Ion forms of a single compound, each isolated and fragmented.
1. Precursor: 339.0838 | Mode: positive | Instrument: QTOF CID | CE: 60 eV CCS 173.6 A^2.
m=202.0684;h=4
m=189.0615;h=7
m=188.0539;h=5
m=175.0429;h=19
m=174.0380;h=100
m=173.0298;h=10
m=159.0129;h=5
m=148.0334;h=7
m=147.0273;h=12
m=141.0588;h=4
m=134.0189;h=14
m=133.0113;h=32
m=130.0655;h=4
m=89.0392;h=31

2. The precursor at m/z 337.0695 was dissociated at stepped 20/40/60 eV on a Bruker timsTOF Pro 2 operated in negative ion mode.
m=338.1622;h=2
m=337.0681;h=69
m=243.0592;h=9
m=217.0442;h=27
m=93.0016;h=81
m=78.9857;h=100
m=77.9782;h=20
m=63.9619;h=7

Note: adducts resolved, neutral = 338.0765 from 339.0838 as [M+H]+; 338.0768 from 337.0695 as [M-H]-.
{"formula": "C15H18N2O3S2", "fragments": "from the [M+H]+ precursor, 174.0380 C10H8NS+; 130.0655 C9H8N+; 89.0392 C7H5+", "smiles": "c1c(C(=O)NC(C)CS(C)(=O)=O)cccc1-c1csc(C)n1"}
